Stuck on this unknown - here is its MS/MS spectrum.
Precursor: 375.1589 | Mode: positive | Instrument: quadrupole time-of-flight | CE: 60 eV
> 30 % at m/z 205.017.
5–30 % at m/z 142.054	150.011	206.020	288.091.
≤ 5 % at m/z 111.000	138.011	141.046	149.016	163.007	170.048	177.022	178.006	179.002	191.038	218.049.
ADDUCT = [M+H]+
FORMULA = C19H23ClN4O2
SMILES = O=C(c1cnn(-c2cccc(Cl)c2)c1)N1CCCC1CN1CCOCC1
